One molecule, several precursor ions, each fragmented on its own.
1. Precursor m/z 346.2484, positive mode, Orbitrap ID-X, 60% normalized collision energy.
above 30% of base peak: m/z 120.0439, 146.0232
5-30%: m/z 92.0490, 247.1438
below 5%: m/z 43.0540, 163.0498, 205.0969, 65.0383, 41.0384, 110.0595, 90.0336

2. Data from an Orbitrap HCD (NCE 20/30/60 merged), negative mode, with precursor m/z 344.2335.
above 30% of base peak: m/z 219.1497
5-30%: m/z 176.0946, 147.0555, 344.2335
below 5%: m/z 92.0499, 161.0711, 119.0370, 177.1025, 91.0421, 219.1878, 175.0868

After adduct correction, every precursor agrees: 345.2411 from 346.2484 as [M+H]+, 345.2408 from 344.2335 as [M-H]-.
formula	C20H31N3O2
fragments	from the [M+H]+ precursor, 247.1438 C14H19N2O2+, 146.0232 C8H4NO2+, 120.0439 C7H6NO+, 92.0490 C6H6N+
smiles	CCCN(CCC)C(=O)c1ccc(NC(=O)NC2CCCCC2)cc1
